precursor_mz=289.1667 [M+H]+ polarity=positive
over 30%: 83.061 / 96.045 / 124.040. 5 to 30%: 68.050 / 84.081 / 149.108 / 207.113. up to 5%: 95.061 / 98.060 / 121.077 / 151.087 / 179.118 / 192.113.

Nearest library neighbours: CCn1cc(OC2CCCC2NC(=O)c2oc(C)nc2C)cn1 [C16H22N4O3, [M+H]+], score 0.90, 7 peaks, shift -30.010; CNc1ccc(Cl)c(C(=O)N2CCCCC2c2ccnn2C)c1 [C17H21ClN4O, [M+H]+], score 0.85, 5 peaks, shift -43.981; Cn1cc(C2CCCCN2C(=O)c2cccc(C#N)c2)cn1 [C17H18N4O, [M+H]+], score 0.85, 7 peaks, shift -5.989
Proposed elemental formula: C15H20N4O2
Key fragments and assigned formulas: 124.040 C6H6NO2+, 96.045 C5H6NO+, 83.061 C4H7N2+
double_bond_equivalents: 8
Structure, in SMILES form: C1(c2ccnn2C)CCCCN1C(=O)c1oc(C)nc1C
MS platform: Bruker timsTOF Pro 2
Collision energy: 40 eV
CCS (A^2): 172.1
